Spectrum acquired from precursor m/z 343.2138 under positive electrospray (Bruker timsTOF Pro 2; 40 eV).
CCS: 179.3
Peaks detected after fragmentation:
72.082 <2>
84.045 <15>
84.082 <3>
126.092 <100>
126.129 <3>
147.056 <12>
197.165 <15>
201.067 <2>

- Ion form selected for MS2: [M+H]+
- Elemental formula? C19H26N4O2
- In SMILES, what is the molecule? c12ccccc1ncn(CCC(=O)NCC(C)CN1CCCC1)c2=O
